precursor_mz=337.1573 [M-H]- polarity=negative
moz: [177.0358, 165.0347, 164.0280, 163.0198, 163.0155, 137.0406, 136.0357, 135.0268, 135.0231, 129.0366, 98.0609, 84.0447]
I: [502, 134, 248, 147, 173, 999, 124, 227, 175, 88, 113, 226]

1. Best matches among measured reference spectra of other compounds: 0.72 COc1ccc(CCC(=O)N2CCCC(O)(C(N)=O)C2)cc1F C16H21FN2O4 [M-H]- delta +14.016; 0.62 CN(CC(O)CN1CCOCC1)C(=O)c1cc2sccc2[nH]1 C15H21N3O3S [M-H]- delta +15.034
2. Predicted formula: C17H23FN2O4
3. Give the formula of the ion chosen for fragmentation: C17H22FN2O4-
4. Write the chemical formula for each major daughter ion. 177.0358 C10H6FO2-; 164.0280 C9H5FO2-; 137.0406 C8H6FO-
5. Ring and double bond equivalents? 7
6. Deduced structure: COc1ccc(CCC(=O)N2CCCC(O)(CC(N)=O)C2)cc1F
7. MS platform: Bruker timsTOF Pro 2
8. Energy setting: 60 eV
9. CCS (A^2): 179.9
